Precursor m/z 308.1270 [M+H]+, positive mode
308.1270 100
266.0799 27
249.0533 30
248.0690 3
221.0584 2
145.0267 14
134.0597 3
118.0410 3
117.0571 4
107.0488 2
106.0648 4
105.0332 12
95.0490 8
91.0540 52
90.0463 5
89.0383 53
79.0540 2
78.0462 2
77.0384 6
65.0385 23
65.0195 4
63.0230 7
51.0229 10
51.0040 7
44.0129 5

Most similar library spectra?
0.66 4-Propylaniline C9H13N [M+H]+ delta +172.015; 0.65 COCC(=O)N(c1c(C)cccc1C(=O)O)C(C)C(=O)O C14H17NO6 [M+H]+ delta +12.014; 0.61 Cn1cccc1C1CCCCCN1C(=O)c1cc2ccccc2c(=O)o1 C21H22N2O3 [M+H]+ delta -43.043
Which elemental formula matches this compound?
C14H17F4NO2
Which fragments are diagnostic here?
105.0332 = benzoyl, 91.0540 = benzyl/tropylium, 77.0384 = phenyl
Calculate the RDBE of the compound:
5
Name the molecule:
N-isopropyl-4-[(2,2,3,3-tetrafluoropropoxy)methyl]benzamide
Structure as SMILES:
C(OCc1ccc(C(=O)NC(C)C)cc1)C(F)(F)C(F)F
Instrument:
Orbitrap ID-X, MSn scans merged into one pseudo-MS2
Collision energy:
NCE 20/40/45/60 merged
